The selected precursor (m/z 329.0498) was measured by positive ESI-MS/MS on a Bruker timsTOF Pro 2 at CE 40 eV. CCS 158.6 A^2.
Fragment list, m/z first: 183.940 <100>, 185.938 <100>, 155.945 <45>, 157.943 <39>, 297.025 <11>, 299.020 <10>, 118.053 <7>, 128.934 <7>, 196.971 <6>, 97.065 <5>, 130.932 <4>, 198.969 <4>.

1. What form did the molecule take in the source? [M+H]+
2. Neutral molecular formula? C13H17BrN2O3
3. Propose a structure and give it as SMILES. COCC1CC(OC)CN1C(=O)c1ccncc1Br
